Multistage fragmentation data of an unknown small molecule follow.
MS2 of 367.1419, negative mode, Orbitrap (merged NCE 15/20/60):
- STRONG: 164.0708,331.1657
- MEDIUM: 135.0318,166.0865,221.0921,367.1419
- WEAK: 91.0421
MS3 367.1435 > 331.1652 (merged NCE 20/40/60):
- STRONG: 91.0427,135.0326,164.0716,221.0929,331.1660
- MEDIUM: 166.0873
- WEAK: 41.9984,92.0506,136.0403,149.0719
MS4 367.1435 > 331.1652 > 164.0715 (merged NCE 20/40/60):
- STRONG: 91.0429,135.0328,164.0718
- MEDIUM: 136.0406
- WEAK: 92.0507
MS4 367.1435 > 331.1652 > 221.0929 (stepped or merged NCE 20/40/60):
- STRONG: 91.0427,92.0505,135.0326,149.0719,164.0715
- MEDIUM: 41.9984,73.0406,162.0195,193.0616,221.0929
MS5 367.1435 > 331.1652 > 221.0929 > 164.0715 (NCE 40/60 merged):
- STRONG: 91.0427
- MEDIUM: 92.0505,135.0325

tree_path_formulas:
C18H24ClN2O4- -(ClH)-> C18H23N2O4- -(C9H13NO2)-> C9H10NO2-
C18H24ClN2O4- -(ClH)-> C18H23N2O4- -(C7H10O)-> C11H13N2O3- -(C2H3NO)-> C9H10NO2-
1. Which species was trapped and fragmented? [M+Cl]-
2. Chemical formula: C18H24N2O4
3. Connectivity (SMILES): C1CCC(C(=O)NCC(=O)Nc2cccc(C(=O)OCC)c2)CC1
